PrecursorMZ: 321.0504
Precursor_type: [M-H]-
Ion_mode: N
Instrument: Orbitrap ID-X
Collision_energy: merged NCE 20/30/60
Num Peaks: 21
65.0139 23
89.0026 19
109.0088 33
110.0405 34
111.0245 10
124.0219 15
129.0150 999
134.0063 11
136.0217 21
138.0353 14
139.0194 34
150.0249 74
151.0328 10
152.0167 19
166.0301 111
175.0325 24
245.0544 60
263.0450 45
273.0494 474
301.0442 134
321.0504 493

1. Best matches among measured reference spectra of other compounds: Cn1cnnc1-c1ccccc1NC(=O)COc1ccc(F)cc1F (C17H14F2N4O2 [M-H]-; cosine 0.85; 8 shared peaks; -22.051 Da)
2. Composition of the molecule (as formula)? C15H12F2N2O2S
3. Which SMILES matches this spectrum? Cc1sc(NC(=O)COc2ccc(F)cc2F)c(C#N)c1C
4. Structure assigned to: N-(3-cyano-4,5-dimethylthiophen-2-yl)-2-(2,4-difluorophenoxy)acetamide
